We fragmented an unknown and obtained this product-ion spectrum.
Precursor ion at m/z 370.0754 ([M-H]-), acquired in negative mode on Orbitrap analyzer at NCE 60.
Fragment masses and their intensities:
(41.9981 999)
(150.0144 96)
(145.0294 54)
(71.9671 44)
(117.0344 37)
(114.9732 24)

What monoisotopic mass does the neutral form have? 371.0827
Assign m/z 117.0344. C8H5O-
Name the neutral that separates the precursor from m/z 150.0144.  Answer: C11H10NO4
Diagnostic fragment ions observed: 41.9981 = cyanate
Which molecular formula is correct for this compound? C19H17NO5S
Based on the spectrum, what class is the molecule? Organic oxygen compounds > Organooxygen compounds > Carbonyl compounds
In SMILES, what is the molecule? COc1cccc(C(=O)COc2ccc(CC3SC(=O)NC3=O)cc2)c1
